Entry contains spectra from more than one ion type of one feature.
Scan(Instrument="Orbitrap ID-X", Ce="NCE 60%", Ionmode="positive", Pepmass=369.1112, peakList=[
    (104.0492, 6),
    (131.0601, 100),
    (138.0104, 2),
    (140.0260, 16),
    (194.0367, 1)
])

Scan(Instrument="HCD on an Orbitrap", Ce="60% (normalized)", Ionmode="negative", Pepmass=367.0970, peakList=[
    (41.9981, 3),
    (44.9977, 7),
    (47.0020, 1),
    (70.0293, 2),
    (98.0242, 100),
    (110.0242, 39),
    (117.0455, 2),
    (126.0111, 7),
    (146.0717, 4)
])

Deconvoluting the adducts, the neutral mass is 368.1039 from 369.1112 as [M+H]+; 368.1043 from 367.0970 as [M-H]-.
{"formula": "C19H17ClN4O2", "fragments": "from the [M+H]+ precursor, 140.0260 C7H7ClN+, 131.0601 C8H7N2+, 104.0492 C7H6N+", "smiles": "c12ccccc1[nH]c(CNC(=O)C1CC(=O)N(c3ccc(Cl)cc3)C1)n2"}
